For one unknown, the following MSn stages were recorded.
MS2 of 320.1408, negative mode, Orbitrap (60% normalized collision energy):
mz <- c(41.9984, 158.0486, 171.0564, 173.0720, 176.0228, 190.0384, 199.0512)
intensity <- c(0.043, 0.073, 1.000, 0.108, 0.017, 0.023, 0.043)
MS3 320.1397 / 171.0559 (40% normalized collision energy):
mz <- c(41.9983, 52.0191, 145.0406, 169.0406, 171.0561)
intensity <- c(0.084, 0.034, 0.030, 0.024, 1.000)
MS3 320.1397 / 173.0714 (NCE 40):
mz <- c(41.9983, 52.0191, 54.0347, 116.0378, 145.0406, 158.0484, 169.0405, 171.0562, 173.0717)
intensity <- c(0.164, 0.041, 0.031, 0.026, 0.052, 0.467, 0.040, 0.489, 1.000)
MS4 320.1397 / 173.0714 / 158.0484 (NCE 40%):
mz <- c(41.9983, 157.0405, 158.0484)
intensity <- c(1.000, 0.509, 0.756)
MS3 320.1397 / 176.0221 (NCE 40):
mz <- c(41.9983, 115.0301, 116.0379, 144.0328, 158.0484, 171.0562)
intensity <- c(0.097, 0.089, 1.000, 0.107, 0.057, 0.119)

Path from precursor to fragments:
C19H18N3O2-, minus C9H11NO gives C10H7N2O-
C19H18N3O2-, minus C9H9NO gives C10H9N2O-, minus CH3 gives C9H6N2O-
1. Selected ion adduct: [M-H]-
2. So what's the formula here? C19H19N3O2
3. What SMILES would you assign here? CC(NC(=O)CCc1nc2ccccc2c(=O)[nH]1)c1ccccc1
